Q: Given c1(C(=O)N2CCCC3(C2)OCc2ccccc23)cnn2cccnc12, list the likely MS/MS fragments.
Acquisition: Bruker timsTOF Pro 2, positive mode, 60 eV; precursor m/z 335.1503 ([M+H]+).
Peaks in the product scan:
|m/z (Th)|int|label|
|---:|---:|---:|
|91.030|9||
|118.040|29|C6H4N3+|
|146.035|100|C7H4N3O+|
CCS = 176.2
